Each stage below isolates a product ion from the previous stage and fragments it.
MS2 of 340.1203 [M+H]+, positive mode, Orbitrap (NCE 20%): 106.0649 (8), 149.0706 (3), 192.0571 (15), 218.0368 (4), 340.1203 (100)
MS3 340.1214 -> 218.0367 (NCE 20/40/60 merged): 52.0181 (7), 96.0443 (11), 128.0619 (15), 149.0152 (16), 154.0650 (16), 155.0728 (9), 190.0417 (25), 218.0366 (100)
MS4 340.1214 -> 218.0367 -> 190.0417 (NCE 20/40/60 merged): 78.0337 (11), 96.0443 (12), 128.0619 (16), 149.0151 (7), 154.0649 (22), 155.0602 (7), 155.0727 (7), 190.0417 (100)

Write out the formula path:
C19H19ClN3O+ -(C7H10N2)-> C12H9ClNO+ -(CO)-> C11H9ClN+
1. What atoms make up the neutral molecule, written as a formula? C19H18ClN3O
2. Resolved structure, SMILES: CC(NC(=O)c1cc(-c2ccc(Cl)cc2)cn1C)c1cccnc1
3. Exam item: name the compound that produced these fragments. 4-(4-CHLOROPHENYL)-1-METHYL-N-[1-(PYRIDIN-3-YL)ETHYL]-1H-PYRROLE-2-CARBOXAMIDE
